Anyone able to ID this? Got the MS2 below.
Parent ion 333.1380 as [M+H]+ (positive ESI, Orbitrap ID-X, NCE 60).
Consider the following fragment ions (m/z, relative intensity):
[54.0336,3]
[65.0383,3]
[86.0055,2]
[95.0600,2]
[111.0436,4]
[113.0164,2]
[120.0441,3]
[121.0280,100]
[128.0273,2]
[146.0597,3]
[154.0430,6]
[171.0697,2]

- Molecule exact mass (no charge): 332.1307
- Which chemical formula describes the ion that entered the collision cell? C16H21N4O2S+
- From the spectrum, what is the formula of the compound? C16H20N4O2S
- What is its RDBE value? 9
- What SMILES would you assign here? C1C(NC(=O)c2ccc(OC(C)C)cc2)CN1c1nnc(C)s1
